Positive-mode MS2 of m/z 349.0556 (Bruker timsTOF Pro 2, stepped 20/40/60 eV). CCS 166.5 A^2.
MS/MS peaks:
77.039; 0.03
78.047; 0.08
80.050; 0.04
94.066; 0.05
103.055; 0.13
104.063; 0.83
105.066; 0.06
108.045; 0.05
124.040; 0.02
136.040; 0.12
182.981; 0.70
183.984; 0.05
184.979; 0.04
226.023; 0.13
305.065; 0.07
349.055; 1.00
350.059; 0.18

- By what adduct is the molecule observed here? [M+H]+
- Composition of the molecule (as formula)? C16H17BrN2O2
- Key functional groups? carboxylic acid, tertiary amine, benzene ring, pyridine, aryl bromide
- Can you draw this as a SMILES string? CN(CCc1ccc(Br)cc1)Cc1ncccc1C(=O)O
